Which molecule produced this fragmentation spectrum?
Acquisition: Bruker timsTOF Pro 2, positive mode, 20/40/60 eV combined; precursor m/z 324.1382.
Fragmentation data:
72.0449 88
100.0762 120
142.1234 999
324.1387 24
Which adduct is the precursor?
[M+H]+
PRECURSOR_FORMULA:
C15H22N3O3S+
For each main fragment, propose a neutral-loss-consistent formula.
142.1234 C8H16NO+, 100.0762 C5H10NO+, 72.0449 C3H6NO+
Label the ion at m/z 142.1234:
C8H16NO+
Neutral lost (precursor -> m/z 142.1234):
C7H6N2O2S
Neutral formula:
C15H21N3O3S
Ring/double-bond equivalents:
7
In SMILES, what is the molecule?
CCN(CC)C(=O)CCCNS(=O)(=O)c1ccccc1C#N
